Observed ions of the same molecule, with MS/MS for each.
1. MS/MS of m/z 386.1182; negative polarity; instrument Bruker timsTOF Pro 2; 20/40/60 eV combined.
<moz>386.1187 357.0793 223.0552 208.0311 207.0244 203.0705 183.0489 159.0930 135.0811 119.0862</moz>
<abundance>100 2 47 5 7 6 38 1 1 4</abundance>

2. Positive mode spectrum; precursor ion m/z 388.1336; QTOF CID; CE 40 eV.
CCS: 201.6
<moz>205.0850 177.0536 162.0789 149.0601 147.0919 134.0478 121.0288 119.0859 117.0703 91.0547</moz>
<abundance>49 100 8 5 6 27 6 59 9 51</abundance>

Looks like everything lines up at 387.1255 from 386.1182 as [M-H]-; 387.1263 from 388.1336 as [M+H]+ neutral.
Elemental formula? C19H21N3O4S
Note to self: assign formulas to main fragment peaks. from the [M+H]+ precursor, 162.0789 C9H10N2O+; 134.0478 C7H6N2O+; 119.0859 C9H11+; 117.0703 C9H9+; 91.0547 C7H7+
What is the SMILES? CCOc1ccc(-c2nnc(NS(=O)(=O)c3cccc(C(C)C)c3)o2)cc1
